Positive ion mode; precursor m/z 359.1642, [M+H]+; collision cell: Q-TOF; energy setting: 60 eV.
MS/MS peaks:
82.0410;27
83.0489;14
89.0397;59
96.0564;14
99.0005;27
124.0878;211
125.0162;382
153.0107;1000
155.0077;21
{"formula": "C19H23ClN4O", "smiles": "Cc1ccc(C(=O)N2CCCCC2c2nnc3n2CCCC3)c(Cl)c1"}
